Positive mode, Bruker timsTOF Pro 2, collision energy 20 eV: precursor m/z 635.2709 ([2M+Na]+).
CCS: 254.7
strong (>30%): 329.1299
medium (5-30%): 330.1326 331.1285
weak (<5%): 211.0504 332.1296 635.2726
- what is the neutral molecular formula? C16H22N2O2S
- What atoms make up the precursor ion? C32H44N4NaO4S2+
- Structure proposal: CCC(c1ccccc1)S(=O)Cc1nnc(C(C)(C)C)o1
- Common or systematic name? 2-tert-butyl-5-[(1-phenylpropanesulfinyl)methyl]-1,3,4-oxadiazole
